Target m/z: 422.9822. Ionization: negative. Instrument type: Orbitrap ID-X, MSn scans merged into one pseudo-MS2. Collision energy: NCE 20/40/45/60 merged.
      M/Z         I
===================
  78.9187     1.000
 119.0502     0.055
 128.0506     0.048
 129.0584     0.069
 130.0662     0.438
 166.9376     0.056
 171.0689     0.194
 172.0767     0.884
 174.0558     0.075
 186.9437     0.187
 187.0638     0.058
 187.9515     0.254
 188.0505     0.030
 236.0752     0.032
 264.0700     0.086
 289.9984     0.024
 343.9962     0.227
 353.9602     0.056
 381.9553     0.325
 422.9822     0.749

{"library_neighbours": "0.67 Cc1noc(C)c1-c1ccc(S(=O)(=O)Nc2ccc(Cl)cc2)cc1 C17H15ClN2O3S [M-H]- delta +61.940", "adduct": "[M-H]-", "formula": "C17H14BrFN2O3S", "fragments": "187.9515 C6H4BrFN-; 172.0767 C11H10NO-; 171.0689 C11H9NO-; 166.9376 C6H2BrN-; 130.0662 C9H8N-; 129.0584 C9H7N-; 128.0506 C9H6N-; 78.9187 Br-", "diagnostic_ions": "78.9187 = bromide", "smiles": "Cc1noc(C)c1-c1ccc(S(=O)(=O)Nc2ccc(Br)cc2F)cc1", "name": "N-(4-BROMO-2-FLUOROPHENYL)-4-(3,5-DIMETHYL-1,2-OXAZOL-4-YL)BENZENE-1-SULFONAMIDE"}
